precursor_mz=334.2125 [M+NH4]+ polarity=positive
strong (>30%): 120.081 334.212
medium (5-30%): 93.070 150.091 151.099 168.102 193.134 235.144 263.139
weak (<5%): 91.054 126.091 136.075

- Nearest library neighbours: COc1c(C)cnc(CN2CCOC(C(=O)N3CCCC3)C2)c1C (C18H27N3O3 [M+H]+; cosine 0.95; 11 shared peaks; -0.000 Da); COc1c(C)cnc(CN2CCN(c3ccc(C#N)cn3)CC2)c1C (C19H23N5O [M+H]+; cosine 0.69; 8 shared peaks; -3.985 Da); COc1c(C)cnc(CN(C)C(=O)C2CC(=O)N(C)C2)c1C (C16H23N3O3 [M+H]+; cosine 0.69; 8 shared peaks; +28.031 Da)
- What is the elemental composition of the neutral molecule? C18H24N2O3
- Product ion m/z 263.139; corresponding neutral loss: C4H9N
- Anything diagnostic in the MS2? 91.054 = benzyl/tropylium
- Putative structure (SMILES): COc1cc2c(cc1OC)CN(C1CCN(C3CC3)C1=O)CC2
- Best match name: 1-cyclopropyl-3-(6,7-dimethoxy-1,2,3,4-tetrahydroisoquinolin-2-yl)pyrrolidin-2-one
- MS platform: Orbitrap ID-X
- Which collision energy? merged NCE 20/45/60
